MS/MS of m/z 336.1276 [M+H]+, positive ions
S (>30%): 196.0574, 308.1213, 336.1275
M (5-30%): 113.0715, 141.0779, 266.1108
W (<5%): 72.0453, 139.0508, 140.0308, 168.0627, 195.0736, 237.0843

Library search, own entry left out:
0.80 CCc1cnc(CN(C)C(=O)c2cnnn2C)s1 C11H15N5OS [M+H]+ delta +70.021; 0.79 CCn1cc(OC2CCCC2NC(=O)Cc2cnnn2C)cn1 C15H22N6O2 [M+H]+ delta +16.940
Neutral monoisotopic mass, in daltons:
335.1194
Give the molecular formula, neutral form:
C15H15F2N5O2
What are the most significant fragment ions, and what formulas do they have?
237.0843 C12H11F2N2O+; 196.0574 C10H8F2NO+; 113.0715 C5H9N2O+
How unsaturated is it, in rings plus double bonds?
10
Structure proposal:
c1cc(F)c(N2CC(NC(=O)Cc3cnnn3C)CC2=O)c(F)c1
Which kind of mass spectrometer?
Bruker timsTOF Pro 2
Energy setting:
20 eV
CCS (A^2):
175.2
